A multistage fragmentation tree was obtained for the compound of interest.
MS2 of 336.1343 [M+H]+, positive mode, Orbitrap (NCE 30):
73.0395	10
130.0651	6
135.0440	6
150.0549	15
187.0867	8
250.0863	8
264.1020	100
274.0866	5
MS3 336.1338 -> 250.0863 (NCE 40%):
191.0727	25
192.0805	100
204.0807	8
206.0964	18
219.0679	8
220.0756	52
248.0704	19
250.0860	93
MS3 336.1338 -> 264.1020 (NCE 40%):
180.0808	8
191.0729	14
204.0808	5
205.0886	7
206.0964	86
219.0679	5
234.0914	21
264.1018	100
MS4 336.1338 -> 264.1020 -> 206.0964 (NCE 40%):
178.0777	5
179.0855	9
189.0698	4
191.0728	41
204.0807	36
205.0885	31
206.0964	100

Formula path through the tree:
C19H18N3O3+ -(C3H6N2O)-> C16H12NO2+
C19H18N3O3+ -(C2H4N2O)-> C17H14NO2+ -(C2H2O2)-> C15H12N+
Formula: C19H17N3O3
Smiles: c12ccccc1[nH]c1c2CC(C(N)=O)NC1c1ccc2c(c1)OCO2
